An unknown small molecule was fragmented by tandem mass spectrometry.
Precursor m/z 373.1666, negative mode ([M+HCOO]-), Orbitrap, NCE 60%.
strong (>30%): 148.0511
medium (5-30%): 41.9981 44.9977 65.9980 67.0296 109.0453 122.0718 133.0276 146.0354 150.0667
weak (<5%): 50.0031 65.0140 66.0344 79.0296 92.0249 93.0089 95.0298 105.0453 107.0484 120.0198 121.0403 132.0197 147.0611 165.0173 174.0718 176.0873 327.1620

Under [M+HCOO]-, neutral M equals 373.1666 - 44.9982 = 328.1684 Da.
Tolerance 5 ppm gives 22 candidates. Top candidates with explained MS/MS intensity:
C11H18F2N10 0.0 ppm, 98%
C13H24N6O2S +0.8 ppm, 92%
C18H21FN4O -4.7 ppm, 100%
Most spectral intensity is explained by C18H21FN4O; it sits at -4.7 ppm with RDBE 10.
Explained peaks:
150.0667 C7H8N3O-, loss of C12H14FNO2
148.0511 C7H6N3O-, loss of C12H16FNO2
133.0276 C6H3N3O-, loss of C13H19FNO2
122.0718 C6H8N3-, loss of C13H14FNO3
67.0296 C3H3N2-, loss of C16H19FN2O3
65.9980 C3NO-, loss of C16H22FN3O2
41.9981 CNO-, loss of C18H22FN3O2; cyanate
For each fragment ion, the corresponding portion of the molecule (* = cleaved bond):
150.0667 *C(=O)Nc1cnc(CC)nc1
148.0511 *C(=O)Nc1cnc(CC)nc1
133.0276 *Cc1ncc(NC(*)=O)cn1
122.0718 *Nc1cnc(CC)nc1
Result: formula C18H21FN4O, SMILES CCc1ncc(NC(=O)N2CCC(Cc3ccc(F)cc3)C2)cn1
